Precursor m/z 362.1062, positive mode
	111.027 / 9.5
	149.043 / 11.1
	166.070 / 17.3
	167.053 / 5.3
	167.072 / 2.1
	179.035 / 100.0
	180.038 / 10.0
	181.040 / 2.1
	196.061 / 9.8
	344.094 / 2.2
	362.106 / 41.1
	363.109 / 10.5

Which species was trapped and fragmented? [M+H]+. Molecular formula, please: C18H19NO5S. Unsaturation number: 10. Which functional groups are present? carboxylic acid; amide; benzene ring; thiophene. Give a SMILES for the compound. CC1(CNC(=O)c2ccc(OCC(=O)O)cc2)OCCc2sccc21. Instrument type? Bruker timsTOF Pro 2. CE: 20 eV. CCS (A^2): 185.4.
